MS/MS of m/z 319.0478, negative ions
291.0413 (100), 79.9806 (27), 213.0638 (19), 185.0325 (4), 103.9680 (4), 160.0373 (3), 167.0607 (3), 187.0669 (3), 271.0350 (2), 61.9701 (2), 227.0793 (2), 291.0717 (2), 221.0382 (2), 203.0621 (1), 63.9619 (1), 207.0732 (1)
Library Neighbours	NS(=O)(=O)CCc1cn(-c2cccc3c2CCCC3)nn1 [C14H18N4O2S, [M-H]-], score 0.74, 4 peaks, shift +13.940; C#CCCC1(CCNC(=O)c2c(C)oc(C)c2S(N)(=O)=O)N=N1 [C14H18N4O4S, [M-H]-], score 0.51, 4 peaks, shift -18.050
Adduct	[M-H]-
Formula	C11H11F3N4O2S
Fragments	79.9806 H2NO2S-
Smiles	NS(=O)(=O)CCc1cn(-c2ccccc2C(F)(F)F)nn1
Instrument	Orbitrap ID-X
Collision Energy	NCE 20
